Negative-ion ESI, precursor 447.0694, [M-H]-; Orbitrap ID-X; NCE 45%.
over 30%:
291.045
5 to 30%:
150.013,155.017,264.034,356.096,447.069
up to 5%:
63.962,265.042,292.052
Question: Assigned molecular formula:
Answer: C21H16N6O2S2
Question: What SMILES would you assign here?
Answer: Cc1ccc(S(=O)(=O)Nc2nc3ccccc3nc2Nc2ccc3nsnc3c2)cc1
